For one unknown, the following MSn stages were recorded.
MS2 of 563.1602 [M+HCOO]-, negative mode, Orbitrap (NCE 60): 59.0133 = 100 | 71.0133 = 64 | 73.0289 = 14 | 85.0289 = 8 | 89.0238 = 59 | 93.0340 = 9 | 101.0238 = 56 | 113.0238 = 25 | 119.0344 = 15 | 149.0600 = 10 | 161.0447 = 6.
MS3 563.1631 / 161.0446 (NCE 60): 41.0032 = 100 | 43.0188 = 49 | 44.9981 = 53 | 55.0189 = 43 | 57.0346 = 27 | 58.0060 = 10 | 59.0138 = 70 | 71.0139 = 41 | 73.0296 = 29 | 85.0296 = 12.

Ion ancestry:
C23H31O16-, minus C17H22O11 gives C6H9O5-
1. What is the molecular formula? C22H30O14
2. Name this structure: 6'-O-beta-D-Glucosylgentiopicroside
3. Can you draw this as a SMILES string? C=CC1C2=CCOC(=O)C2=COC1OC1OC(COC2OC(CO)C(O)C(O)C2O)C(O)C(O)C1O
